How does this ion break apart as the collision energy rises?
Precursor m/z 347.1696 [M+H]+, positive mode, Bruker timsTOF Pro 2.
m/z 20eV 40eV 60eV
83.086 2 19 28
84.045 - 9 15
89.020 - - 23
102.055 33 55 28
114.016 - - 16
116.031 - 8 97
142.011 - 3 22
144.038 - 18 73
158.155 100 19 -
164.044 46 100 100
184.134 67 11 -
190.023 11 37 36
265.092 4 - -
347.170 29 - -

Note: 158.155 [C9H20NO+] is the top peak at low CE, replaced by 164.044 [C5H5F3N3+] once the energy is high.
Main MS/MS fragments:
190.023 C6H3F3N3O+, 184.134 C10H18NO2+, 164.044 C5H5F3N3+, 158.155 C9H20NO+, 102.055 C4H8NO2+, 84.045 C4H6NO+, 83.086 C6H11+
Molecular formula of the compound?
C15H21F3N4O2
Connectivity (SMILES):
OC(C)CN(C(=O)Nc1ccc(C(F)(F)F)nn1)C1CCCCC1
